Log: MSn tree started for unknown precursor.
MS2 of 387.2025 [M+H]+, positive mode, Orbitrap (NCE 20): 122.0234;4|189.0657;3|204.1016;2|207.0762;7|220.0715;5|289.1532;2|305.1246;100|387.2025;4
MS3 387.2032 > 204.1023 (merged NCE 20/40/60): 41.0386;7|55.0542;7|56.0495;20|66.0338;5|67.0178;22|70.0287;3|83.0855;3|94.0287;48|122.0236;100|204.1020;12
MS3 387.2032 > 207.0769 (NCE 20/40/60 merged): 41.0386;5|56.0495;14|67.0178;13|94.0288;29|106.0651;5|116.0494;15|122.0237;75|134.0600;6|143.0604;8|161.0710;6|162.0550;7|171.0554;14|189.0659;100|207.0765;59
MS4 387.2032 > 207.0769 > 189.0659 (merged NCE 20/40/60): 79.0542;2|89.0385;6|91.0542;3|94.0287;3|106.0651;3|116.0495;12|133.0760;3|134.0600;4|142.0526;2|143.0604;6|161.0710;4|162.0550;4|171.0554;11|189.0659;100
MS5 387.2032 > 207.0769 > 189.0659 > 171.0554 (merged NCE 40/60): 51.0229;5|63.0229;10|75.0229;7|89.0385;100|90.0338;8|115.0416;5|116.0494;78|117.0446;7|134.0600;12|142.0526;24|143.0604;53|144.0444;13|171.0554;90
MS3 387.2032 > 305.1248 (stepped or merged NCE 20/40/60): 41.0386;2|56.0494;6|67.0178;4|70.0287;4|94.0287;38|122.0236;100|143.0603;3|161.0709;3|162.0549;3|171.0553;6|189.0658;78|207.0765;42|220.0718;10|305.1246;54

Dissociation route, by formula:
C20H27N4O4+ -(C8H13N3O2)-> C12H14NO2+
C20H27N4O4+ -(C10H16N2O)-> C10H11N2O3+ -(H2O)-> C10H9N2O2+ -(H2O)-> C10H7N2O+
C20H27N4O4+ -(C6H10)-> C14H17N4O4+
{"formula": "C20H26N4O4", "smiles": "c1cc(C(=O)N2CC(O)CC2c2nnc(CC)o2)cc(OC2CCCCC2)n1"}
